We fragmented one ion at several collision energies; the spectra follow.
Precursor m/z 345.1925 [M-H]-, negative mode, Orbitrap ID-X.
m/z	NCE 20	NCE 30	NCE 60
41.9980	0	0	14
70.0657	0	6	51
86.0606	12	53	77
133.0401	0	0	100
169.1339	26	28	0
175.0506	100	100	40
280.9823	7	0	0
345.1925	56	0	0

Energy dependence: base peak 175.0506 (C9H7N2O2-) at low CE -> 133.0401 (C7H5N2O-) at high CE.
- Identify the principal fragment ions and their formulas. 175.0506 C9H7N2O2-, 169.1339 C9H17N2O-, 133.0401 C7H5N2O-, 86.0606 C4H8NO-, 70.0657 C4H8N-, 41.9980 CNO-
- What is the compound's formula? C18H26N4O3
- Enter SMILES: CC(=O)Nc1cccc(NC(=O)N2CCCN(C(=O)C(C)C)CC2)c1
